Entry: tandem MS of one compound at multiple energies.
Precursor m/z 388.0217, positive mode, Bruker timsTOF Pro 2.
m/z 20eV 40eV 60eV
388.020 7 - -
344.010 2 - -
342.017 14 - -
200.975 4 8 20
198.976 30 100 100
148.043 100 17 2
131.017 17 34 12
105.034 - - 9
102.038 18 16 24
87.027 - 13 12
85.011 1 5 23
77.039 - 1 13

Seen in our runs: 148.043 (C5H10NO2S+) tops the low-energy scan, 198.976 (C8H8BrO+) tops the high-energy scan.
{"adduct": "[M+H]+", "fragments": "342.017 C14H17BrNO2S+, 198.976 C8H8BrO+, 148.043 C5H10NO2S+, 131.017 C5H7O2S+, 102.038 C4H8NS+, 87.027 C4H7S+, 85.011 C4H5S+, 77.039 C6H5+", "formula": "C15H18BrNO4S", "smiles": "COc1ccc(CCC(=O)NC2(C(=O)O)CCSC2)cc1Br"}
